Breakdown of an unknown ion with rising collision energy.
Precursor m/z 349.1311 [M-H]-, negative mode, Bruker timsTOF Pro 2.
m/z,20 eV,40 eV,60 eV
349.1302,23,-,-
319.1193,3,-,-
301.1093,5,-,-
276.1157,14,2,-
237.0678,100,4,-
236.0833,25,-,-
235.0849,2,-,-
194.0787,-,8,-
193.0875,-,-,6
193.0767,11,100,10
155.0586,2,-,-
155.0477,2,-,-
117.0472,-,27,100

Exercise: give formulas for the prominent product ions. 276.1157 C17H14N3O-, 236.0833 C14H10N3O-, 193.0767 C13H9N2-, 117.0472 C7H5N2-. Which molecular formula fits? C19H18N4O3. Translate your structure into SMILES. NC(=O)C1COCCN1C(=O)c1ccc(-n2cnc3ccccc32)cc1.
